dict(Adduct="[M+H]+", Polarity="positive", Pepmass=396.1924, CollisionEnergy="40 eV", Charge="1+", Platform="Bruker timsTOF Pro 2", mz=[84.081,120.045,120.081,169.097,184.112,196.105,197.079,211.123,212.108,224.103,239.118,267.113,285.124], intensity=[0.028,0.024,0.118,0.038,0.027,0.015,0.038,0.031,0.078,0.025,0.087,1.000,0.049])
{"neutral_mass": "395.1845", "precursor_ion": "C22H26N3O4+", "fragments": "285.124 C16H17N2O3+; 267.113 C16H15N2O2+; 239.118 C15H15N2O+; 211.123 C14H15N2+; 120.081 C8H10N+", "diagnostic_ions": "84.081 = tetrahydropyridinium (piperidine type)", "formula": "C22H25N3O4", "rdbe": "12", "groups": "carboxylic acid, amide, benzene ring, pyridine, piperidine", "smiles": "CC(C)(C(=O)Nc1cccc(C(=O)N2CCCCC2C(=O)O)c1)c1cccnc1"}
